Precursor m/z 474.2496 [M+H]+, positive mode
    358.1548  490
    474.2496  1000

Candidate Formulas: C19H35N7O5S (+0.6 ppm), C27H31N5O3 (-0.8 ppm), C14H33ClF5N9O (+1.4 ppm), C20H37F2NO9 (-2.8 ppm), C21H44ClNO4S2 (+4.8 ppm); 66 CHNOPSFCl formulas within 5 ppm
Formula: C27H31N5O3
Precursor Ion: C27H32N5O3+
Fragments: 358.1548 C22H20N3O2+
Smiles: COc1cc(C(=O)N2CCC(O)C(N)C2)cc2nc(-c3cc4ccccc4n3CC3CC3)n(C)c12
Instrument: Orbitrap ID-X
Collision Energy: NCE 20%
